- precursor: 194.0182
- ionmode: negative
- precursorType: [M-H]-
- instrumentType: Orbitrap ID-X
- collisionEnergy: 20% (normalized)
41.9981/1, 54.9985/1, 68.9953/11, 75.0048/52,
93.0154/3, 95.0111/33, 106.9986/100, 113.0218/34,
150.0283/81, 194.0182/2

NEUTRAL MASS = 195.0256
PRECURSOR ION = C5H3F3N3O2-
FRAGMENTS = 150.0283 C4H3F3N3-, 68.9953 CF3-
NEUTRAL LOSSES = CO2 (carbon dioxide) to 150.0283
FORMULA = C5H4F3N3O2
RDBE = 4
GROUPS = carboxylic acid, trifluoromethyl
SMILES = Cn1nnc(C(=O)O)c1C(F)(F)F
NAME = 1-methyl-5-(trifluoromethyl)-1H-1,2,3-triazole-4-carboxylic acid
